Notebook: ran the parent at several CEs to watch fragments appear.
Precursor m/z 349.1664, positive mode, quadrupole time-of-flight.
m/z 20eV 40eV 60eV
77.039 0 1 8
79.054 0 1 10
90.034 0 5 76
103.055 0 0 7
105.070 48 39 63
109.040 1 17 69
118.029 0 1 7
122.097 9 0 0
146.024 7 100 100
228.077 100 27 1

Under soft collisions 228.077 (C12H10N3O2+) leads; under hard collisions 146.024 (C8H4NO2+) leads.
Adduct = [M+H]+
Fragments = 228.077 C12H10N3O2+; 146.024 C8H4NO2+; 109.040 C5H5N2O+; 105.070 C8H9+; 90.034 C6H4N+; 79.054 C6H7+
Formula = C20H20N4O2
Smiles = Cc1ccc(CNC(=O)c2ccccc2NC(=O)c2ccnn2C)cc1
